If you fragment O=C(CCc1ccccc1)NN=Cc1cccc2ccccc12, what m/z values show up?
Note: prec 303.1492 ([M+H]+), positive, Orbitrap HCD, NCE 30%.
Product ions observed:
tall [over 30%]	154.065	171.092	105.070
medium [5 to 30%]	303.150	175.087	91.054	133.065	150.091
short [up to 5%]	130.065	156.081	155.060	117.070
